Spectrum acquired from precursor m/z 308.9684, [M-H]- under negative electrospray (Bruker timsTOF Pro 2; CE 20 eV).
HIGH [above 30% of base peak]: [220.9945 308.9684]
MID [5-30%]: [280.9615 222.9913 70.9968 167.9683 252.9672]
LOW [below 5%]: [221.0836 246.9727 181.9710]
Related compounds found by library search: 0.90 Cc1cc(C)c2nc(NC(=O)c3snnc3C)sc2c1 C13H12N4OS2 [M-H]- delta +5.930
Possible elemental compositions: C6H10ClF2N2O4PS (+0.4 ppm), C11H7ClN4OS2 (+2.2 ppm), C9H3FN6O2S2 (+4.5 ppm), C15H9Cl2FS (-9.4 ppm), C9H8Cl2F4O3 (-9.6 ppm); 74 CHNOPSFCl formulas within 10 ppm
So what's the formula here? C11H7ClN4OS2
SMILES: s1nnc(C)c1C(=O)Nc1nc2ccc(Cl)cc2s1
